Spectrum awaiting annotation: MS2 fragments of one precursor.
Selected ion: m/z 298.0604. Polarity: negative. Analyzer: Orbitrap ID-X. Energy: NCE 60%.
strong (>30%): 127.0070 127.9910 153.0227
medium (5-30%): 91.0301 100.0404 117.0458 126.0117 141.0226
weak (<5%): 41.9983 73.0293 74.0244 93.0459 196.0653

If [M-H]- is correct, the neutral compound is 298.0604 + 1.0073 = 299.0677 Da.
Formula: C12H14ClN3O4, +1.3 ppm, RDBE 7 (one of 23 candidates at 5 ppm).
Main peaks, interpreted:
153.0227 C7H6ClN2-, loss of C5H7NO4
141.0226 C6H6ClN2-, loss of C6H7NO4
127.9910 C5H3ClNO-, loss of C7H10N2O3
127.0070 C5H4ClN2-, loss of C7H9NO4
117.0458 C7H5N2-, loss of C5H8ClNO4
100.0404 C4H6NO2-, loss of C8H7ClN2O2
91.0301 C5H3N2-, loss of C7H10ClNO4
It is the C12H14ClN3O4 compound drawn as O=C(O)c1cnc(N2CCN(C(=O)CO)CC2)c(Cl)c1.
